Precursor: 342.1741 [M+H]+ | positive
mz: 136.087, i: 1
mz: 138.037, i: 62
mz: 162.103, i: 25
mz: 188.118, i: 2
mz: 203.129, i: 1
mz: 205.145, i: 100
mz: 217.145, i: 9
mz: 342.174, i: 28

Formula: C18H23N5S
Rdbe: 10
Smiles: c1cc(N2CCN(Cc3nc4c(s3)CCC4)CC2)nnc1C1CC1
Instrument: Orbitrap ID-X
Collision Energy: NCE 30
